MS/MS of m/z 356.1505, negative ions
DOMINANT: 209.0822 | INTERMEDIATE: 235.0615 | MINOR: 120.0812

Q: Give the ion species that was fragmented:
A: [M-H]-
Q: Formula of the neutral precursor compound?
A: C21H19N5O
Q: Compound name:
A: 1-(3,4-DIMETHYLPHENYL)-3-[2-(PYRIDIN-4-YL)IMIDAZO[1,2-A]PYRIDIN-3-YL]UREA
Q: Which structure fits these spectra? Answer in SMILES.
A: Cc1ccc(NC(=O)Nc2c(-c3ccncc3)nc3ccccn23)cc1C
Q: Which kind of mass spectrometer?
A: Orbitrap ID-X
Q: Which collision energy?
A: NCE 30
